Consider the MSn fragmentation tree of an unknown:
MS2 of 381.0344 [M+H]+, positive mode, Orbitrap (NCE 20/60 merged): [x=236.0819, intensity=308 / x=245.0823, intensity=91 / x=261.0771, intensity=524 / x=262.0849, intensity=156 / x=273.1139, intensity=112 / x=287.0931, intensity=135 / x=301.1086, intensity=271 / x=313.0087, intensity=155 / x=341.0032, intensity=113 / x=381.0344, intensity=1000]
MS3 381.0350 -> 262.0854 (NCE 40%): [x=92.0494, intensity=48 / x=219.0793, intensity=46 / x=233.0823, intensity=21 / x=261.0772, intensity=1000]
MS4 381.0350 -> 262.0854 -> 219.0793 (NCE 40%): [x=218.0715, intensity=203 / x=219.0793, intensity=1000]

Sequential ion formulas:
C18H14BrN4O+ -(C3H4Br)-> C15H10N4O+ -(CHNO)-> C14H9N3+
- Empirical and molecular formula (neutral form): C18H13BrN4O
- Putative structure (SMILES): CC#CC(=O)Nc1ccc2ncnc(Nc3cccc(Br)c3)c2c1
